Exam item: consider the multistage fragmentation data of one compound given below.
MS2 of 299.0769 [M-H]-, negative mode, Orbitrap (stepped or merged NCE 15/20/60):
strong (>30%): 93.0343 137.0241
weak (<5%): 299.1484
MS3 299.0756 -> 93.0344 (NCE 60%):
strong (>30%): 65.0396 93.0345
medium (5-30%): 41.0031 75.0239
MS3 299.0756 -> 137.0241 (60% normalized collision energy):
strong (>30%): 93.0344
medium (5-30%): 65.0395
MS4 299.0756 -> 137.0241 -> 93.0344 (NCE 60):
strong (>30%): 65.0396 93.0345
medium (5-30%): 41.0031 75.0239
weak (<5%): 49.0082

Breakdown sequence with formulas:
C13H15O8- -(C7H10O7)-> C6H5O-
C13H15O8- -(C6H10O5)-> C7H5O3- -(CO2)-> C6H5O-
{"formula": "C13H16O8", "smiles": "c1cc(OC2OC(CO)C(O)C(O)C2O)ccc1C(=O)O", "name": "4-(beta-D-glucosyloxy)benzoic acid"}
